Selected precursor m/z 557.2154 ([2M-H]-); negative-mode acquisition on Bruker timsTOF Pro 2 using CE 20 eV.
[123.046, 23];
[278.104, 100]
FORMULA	C14H17NO5
SMILES	COc1ccccc1OCC(=O)N1CCCC1C(=O)O
